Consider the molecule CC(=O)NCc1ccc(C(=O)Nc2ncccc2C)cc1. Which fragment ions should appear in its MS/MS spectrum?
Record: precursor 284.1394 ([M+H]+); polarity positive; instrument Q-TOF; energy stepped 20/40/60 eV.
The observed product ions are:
LARGE (>30%): [89.0386 106.0655 134.0607 176.0712 266.1292 284.1401]
MEDIUM (5-30%): [77.0386 79.0542 92.0496 105.0340 110.0603 116.0498 148.0765 225.1029]
SMALL (<5%): [65.0388 107.0504 197.1079]
Ion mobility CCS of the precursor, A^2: 171.1
